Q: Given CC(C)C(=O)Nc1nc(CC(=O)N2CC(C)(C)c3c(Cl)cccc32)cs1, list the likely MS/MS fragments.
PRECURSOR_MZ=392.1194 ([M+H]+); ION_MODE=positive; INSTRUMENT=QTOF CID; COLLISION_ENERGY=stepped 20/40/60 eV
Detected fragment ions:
-----
> 392.1208 | 1000 (C19H23ClN3O2S+)
> 113.0174 | 383 (C4H5N2S+)
> 322.0786 | 270 (C15H17ClN3OS+)
> 183.0603 | 252
> 208.0532 | 180 (C9H10N3OS+)
> 182.0742 | 162 (C8H12N3S+)
> 141.0129 | 116
> 140.0268 | 74 (C7H7ClN+)
> 211.0543 | 66
-----
